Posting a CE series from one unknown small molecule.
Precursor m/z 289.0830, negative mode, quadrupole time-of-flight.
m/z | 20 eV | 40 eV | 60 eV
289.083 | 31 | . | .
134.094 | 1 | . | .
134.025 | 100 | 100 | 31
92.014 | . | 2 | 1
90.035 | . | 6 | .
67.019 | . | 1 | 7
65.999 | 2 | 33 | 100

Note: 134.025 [C7H4NO2-] is the top peak at low CE, replaced by 65.999 [C3NO-] once the energy is high.
How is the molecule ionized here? [M-H]-. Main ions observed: 134.025 C7H4NO2-, 65.999 C3NO-. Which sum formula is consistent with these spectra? C14H14N2O5. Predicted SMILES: c1(-c2ccco2)cc(C(=O)N2CCCC(C(=O)O)C2)no1.
